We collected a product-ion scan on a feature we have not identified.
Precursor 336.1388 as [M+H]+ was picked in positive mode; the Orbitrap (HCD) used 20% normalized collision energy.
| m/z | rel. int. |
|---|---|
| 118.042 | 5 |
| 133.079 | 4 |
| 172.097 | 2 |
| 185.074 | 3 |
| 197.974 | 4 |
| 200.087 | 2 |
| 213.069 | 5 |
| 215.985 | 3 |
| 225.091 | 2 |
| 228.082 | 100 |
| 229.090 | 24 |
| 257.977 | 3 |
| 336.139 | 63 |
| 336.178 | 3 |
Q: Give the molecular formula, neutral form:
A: C21H18FNO2
Q: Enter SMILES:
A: Cc1cccc(OCc2ccc(C(=O)Nc3ccc(F)cc3)cc2)c1
